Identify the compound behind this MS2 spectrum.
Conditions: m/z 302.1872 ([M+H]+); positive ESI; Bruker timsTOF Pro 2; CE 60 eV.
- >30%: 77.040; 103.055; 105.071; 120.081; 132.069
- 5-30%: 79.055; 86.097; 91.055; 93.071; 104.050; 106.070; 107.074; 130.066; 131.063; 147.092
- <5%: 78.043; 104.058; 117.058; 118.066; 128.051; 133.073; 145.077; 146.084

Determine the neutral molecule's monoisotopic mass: 301.1790
Elemental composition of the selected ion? C17H24N3O2+
Assigned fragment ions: 132.069 C8H8N2+; 105.071 C8H9+; 77.040 C6H5+
Which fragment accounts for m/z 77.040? C6H5+
Which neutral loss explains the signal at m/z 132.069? C9H16NO2
Any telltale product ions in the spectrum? 91.055 = benzyl/tropylium, 77.040 = phenyl
Proposed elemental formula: C17H23N3O2
Sum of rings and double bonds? 8
Can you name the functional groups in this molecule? amide; benzene ring
SMILES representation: CC(=O)NC(CC(C)C)c1nc(Cc2ccccc2C)no1
